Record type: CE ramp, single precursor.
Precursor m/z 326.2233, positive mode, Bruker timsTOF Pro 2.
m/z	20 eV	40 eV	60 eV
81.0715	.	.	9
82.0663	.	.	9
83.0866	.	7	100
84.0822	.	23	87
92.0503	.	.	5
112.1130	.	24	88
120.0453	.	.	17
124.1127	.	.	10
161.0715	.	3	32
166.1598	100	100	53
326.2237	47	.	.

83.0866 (C6H11+) becomes the base peak at high energy, while 166.1598 (C11H20N+) holds that role at low energy.
adduct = [M+H]+
formula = C20H27N3O
smiles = Cn1c(CN(CC2CC2)C2CCCCC2)nc2ccccc2c1=O
